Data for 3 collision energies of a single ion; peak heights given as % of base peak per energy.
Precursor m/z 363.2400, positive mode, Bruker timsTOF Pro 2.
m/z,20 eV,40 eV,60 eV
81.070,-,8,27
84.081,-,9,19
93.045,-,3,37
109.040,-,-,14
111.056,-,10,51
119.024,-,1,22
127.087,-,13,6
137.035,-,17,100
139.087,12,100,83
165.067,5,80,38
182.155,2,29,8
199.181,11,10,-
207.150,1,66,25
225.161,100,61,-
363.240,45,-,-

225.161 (C12H21N2O2+) rules the low-energy spectrum, and 137.035 (C6H5N2O2+) rules the high-energy one.
1. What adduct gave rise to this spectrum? [M+H]+
2. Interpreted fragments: 225.161 C12H21N2O2+; 207.150 C12H19N2O+; 199.181 C11H23N2O+; 182.155 C11H20NO+; 165.067 C8H9N2O2+; 139.087 C7H11N2O+; 137.035 C6H5N2O2+; 127.087 C6H11N2O+
3. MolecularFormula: C19H30N4O3
4. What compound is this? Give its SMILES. CCn1cccc(NC(=O)NC2CCN(C3CCCCC3O)CC2)c1=O
